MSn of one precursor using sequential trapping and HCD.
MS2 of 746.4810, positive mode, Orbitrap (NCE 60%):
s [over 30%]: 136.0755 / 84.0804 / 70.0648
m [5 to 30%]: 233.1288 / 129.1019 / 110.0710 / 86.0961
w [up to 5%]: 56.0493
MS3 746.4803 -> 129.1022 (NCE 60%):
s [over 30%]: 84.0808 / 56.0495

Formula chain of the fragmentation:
C38H64N7O8+ -(C32H51N5O7)-> C6H13N2O+
{"adduct": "[M+H]+", "formula": "C38H63N7O8", "smiles": "CCC(C)C(NC(=O)C(Cc1ccc(O)cc1)NC(=O)C1CCCN1C(=O)C(NC(=O)C(N)CCCCN)C(C)CC)C(=O)NC(CC(C)C)C(=O)O", "name": "Neuromedin N"}
